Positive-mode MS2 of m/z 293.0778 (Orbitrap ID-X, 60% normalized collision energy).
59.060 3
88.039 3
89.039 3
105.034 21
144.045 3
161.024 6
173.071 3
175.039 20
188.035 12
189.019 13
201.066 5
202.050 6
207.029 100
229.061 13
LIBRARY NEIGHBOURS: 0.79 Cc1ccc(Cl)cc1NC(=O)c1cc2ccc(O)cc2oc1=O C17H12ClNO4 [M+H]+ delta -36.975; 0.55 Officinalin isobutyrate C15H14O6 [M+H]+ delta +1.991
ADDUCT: [M+H]+
FORMULA: C13H12N2O6
RDBE: 9
NAME: HADA
SMILES: NC(CNC(=O)c1cc2ccc(O)cc2oc1=O)C(=O)O
